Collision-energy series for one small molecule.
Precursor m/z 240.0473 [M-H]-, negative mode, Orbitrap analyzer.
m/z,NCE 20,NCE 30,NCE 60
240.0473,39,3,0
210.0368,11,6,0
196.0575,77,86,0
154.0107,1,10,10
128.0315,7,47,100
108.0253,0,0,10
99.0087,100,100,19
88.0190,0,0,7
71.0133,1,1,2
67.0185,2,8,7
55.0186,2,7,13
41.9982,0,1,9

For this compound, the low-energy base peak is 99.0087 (C4H3O3-) and the high-energy base peak is 128.0315 (C6H4F2N-).
FRAGMENTS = 210.0368 C10H6F2NO2-; 196.0575 C10H8F2NO-; 154.0107 C7H2F2NO-; 128.0315 C6H4F2N-; 108.0253 C6H3FN-; 99.0087 C4H3O3-; 55.0186 C3H3O-
FORMULA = C11H9F2NO3
SMILES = O=C(O)C1CC(=O)N(c2cc(F)cc(F)c2)C1
NAME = 1-(3,5-difluorophenyl)-5-oxopyrrolidine-3-carboxylic acid
